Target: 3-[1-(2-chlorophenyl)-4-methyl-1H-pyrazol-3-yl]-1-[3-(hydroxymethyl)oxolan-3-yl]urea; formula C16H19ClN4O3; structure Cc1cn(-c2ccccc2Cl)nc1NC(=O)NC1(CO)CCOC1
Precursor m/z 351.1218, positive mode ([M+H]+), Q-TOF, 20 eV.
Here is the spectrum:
101.0608 = 2%
118.0870 = 16%
208.0640 = 19%
234.0432 = 57%
251.0697 = 14%
252.0552 = 13%
333.1127 = 6%
351.1221 = 100%
